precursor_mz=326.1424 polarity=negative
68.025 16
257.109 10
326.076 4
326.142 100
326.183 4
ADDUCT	[M-H]-
CANDIDATE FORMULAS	C17H18FN5O (+0.4 ppm), C9H20ClF2N9 (-0.5 ppm), C13H23F2NO6 (+1.0 ppm), C9H25N7O2S2 (-4.4 ppm), C15H23FN3O2P (-4.6 ppm); 17 CHNOPSFCl formulas within 5 ppm
FORMULA	C17H18FN5O
SMILES	O=C(c1cc2cc(F)ccc2[nH]1)N1CCCC(Cn2ccnn2)C1
INSTRUMENT	Orbitrap ID-X
COLLISION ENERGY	NCE 20%
